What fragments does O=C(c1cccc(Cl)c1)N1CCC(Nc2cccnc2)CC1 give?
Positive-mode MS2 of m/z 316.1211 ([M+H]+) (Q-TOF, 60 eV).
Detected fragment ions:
mz,intensity
74.016,3
75.023,11
95.061,5
111.000,100
138.995,46
